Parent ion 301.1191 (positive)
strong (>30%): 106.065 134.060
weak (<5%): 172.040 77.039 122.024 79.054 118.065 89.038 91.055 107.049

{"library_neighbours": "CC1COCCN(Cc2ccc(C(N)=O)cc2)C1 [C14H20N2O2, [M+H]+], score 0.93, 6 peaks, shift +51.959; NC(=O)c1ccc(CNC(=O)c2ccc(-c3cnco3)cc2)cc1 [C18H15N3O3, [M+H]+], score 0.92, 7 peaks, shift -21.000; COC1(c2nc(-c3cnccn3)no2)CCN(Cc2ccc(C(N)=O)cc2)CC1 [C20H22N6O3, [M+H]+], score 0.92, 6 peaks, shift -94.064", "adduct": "[M+H]+", "candidate_formulas": "C11H19F3N2O2S (-0.4 ppm), C9H13F5N6 (-1.2 ppm), C16H16N2O4 (+2.7 ppm), C16H19ClF2O (+8.6 ppm), C11H14F2N6O2 (-9.4 ppm); 41 CHNOPSFCl formulas within 10 ppm", "formula": "C16H16N2O4", "diagnostic_ions": "77.039 = phenyl", "groups": "ester, amide, benzene ring, pyridine", "smiles": "CCOc1ncccc1C(=O)OCc1ccc(C(N)=O)cc1", "instrument": "Bruker timsTOF Pro 2", "collision_energy": "40 eV", "ccs": "171.8"}
